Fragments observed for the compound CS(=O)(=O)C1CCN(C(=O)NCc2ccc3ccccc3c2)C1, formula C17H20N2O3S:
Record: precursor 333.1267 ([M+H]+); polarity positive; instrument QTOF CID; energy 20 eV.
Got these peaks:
│ Ion m/z │ Abundance │
│ 141.071 │ 53 │
│ 150.059 │ 100 │
│ 176.038 │ 13 │
│ 205.065 │ 6 │
│ 333.128 │ 22 │
CCS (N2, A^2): 178.2
